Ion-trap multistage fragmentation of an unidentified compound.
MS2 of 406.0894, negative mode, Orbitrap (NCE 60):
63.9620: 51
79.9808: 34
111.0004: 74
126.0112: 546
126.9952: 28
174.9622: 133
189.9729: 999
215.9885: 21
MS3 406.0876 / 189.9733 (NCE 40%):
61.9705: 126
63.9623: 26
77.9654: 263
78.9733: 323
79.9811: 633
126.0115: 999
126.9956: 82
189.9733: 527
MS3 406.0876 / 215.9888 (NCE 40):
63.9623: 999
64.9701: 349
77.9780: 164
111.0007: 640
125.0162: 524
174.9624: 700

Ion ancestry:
C20H21ClNO4S-, minus C14H16O2 gives C6H5ClNO2S-
C20H21ClNO4S-, minus C12H14O2 gives C8H7ClNO2S-
ADDUCT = [M-H]-
FORMULA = C20H22ClNO4S
SMILES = c1(C)ccc2c(c1CCC(=O)O)CCC(NS(=O)(=O)c1ccc(Cl)cc1)C2
NAME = terutroban
